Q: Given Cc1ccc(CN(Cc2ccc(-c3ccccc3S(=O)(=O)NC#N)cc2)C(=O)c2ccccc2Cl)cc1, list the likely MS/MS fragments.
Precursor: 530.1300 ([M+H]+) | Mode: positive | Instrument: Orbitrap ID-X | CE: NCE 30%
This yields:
105.0696 (100, C8H9+), 138.9943 (14, C7H4ClO+), 229.0322 (9, C13H9O2S+)
